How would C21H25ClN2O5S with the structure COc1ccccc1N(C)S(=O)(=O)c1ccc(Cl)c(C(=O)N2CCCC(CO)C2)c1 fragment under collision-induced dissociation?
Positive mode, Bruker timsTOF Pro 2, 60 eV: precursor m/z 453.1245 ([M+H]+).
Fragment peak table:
122.0605 100
137.0840 31
94.0653 17
137.9873 10
95.0494 5
121.0522 5
202.9568 4
136.0759 4
77.0388 2
120.0450 2
Collision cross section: 198.8
